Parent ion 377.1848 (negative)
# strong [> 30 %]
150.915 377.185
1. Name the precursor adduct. [M+Cl]-
2. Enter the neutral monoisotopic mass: 342.2168
3. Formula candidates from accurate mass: C18H34N2S2 (-2.8 ppm), C18H26N6O (-4.1 ppm), C20H29F3O (-4.8 ppm); 16 CHNOPSFCl formulas within 5 ppm
4. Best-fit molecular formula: C18H26N6O
5. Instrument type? Orbitrap ID-X
6. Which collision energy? stepped or merged NCE 15/20/60
